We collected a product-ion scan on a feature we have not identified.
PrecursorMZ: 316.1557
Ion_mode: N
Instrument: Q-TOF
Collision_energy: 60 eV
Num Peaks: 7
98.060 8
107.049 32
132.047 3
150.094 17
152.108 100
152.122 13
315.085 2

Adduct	[M-H]-
Fragments	152.108 C9H14NO-; 150.094 C9H12NO-; 107.049 C7H7O-
Formula	C18H23NO4
Smiles	CN(Cc1ccc(OCC(=O)O)cc1)C(=O)C1CCC=CCC1
